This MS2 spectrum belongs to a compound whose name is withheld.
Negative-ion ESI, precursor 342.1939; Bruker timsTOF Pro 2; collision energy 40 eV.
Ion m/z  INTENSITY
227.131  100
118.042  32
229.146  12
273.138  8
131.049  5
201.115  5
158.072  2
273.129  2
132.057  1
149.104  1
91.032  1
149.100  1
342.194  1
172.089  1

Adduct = [M-H]-
Formula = C18H25N5O2
Smiles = CC(C(=O)N1CCOCC1)N1CCC(CNc2ccc(C#N)cn2)C1
